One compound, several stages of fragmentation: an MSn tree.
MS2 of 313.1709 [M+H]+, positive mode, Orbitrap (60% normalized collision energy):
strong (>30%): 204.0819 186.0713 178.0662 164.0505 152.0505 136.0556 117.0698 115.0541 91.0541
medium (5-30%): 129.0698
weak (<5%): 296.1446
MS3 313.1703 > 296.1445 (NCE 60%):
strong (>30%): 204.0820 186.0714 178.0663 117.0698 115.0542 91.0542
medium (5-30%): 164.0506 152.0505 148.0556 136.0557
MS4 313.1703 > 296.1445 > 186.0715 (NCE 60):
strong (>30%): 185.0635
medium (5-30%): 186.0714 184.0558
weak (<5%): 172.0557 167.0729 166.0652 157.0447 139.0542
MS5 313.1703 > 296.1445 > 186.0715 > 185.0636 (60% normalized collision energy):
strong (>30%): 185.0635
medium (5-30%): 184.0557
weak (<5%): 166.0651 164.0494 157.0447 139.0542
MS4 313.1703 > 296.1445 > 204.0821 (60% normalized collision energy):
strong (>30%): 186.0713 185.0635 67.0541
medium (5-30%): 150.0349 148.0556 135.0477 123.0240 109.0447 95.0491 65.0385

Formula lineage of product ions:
C19H22FN2O+ -(H3N)-> C19H19FNO+ -(C7H10O)-> C12H9FN+ -(H)-> C12H8FN+
C19H22FN2O+ -(H3N)-> C19H19FNO+ -(C7H8)-> C12H11FNO+
FORMULA: C19H21FN2O
SMILES: NC(=O)c1c(F)cccc1N1CCC(Cc2ccccc2)CC1
